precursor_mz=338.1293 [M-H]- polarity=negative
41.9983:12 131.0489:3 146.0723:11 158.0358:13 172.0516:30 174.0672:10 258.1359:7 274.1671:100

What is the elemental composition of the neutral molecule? C14H21N5O3S. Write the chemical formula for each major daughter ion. 274.1671 C14H20N5O-; 258.1359 C13H16N5O-; 174.0672 C9H8N3O-; 172.0516 C9H6N3O-; 158.0358 C8H4N3O-; 146.0723 C8H8N3-; 131.0489 C7H5N3-; 41.9983 CNO-. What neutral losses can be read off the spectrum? O2S (sulfur dioxide) to 274.1671. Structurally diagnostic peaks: 41.9983 = cyanate. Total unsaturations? 7. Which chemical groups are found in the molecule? tertiary amine; aniline nitrogen; sulfonamide; urea; benzene ring; piperazine. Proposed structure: CN1CCN(C(=O)Nc2ccc3c(c2)N(C)S(=O)(=O)N3C)CC1. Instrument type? Orbitrap ID-X, MSn scans merged into one pseudo-MS2. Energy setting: merged NCE 15/20/40/60.
